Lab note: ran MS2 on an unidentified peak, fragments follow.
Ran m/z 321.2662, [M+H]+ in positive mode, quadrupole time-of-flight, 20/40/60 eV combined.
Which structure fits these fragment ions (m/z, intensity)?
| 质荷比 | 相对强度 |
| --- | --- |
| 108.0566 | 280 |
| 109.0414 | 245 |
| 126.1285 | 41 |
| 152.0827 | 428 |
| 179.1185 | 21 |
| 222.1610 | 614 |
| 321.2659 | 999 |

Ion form [M+H]+; neutral M computed as 321.2662 - 1.0073 = 320.2589.
Exam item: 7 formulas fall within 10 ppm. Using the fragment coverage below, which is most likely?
C16H37N2O2P -1.1 ppm, 99%
C18H32N4O +4.1 ppm, 100%
C11H29FN10 +8.9 ppm, 68%
Candidate C18H32N4O preferred (+4.1 ppm, RDBE 5); candidates such as C16H37N2O2P achieve the same coverage only with more heteroatom kinds.
Proposed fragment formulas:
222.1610 C12H20N3O+, loss of C6H13N
152.0827 C7H10N3O+, loss of C11H23N
126.1285 C8H16N+, loss of C10H17N3O
109.0414 C5H5N2O+, loss of C13H28N2
108.0566 C5H6N3+, loss of C13H27NO
Substructures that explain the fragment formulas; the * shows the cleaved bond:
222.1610 *CCNC(=O)c1cc(C)n(C(CC)CC)n1
152.0827 *CCNC(=O)c1cc(C)n(*)n1
126.1285 *CCN1CCCCC1C
109.0414 *C(=O)c1cc(C)n(*)n1
Correct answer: CCC(CC)n1nc(C(=O)NCCN2CCCCC2C)cc1C with formula C18H32N4O
